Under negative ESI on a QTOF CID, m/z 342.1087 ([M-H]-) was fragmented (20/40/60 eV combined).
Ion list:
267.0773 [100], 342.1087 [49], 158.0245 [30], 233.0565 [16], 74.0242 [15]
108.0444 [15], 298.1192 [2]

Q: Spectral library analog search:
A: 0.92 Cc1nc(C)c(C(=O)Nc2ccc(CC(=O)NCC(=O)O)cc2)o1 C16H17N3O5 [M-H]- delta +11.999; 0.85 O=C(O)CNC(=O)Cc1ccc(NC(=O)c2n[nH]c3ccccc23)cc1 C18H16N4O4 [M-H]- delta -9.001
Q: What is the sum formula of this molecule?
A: C17H17N3O5
Q: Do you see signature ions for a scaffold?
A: 74.0242 = glycinate
Q: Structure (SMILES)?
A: O=c1cccc(C(=O)Nc2ccc(CC(=O)NCC(=O)O)cc2)n1C
Q: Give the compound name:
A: 2-{2-[4-(1-methyl-6-oxo-1,6-dihydropyridine-2-amido)phenyl]acetamido}acetic acid
